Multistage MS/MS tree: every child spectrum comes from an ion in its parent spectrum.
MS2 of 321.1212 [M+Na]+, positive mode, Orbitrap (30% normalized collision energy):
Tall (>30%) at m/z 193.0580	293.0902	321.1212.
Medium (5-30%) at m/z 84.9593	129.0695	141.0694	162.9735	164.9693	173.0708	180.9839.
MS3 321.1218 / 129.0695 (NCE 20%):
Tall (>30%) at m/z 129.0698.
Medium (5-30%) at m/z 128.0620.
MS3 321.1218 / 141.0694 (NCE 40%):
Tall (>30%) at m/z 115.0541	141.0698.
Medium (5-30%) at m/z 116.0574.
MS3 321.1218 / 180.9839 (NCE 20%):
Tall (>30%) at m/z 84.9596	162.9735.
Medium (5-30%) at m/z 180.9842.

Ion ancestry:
C17H18N2NaO3+, minus C7H9N2NaO3 gives C10H9+
Formula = C17H18N2O3
Smiles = c1c(COCC(=O)N2C3CCC2c2ccccc23)noc1C
